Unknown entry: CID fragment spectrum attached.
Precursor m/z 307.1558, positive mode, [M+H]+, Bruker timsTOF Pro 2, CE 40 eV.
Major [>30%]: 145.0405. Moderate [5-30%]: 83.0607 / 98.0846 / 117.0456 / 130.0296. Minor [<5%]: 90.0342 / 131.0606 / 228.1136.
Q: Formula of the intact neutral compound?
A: C18H18N4O
Q: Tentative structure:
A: O=C(Nc1ccccc1N1CCCC1)c1ccc2[nH]cnc2c1
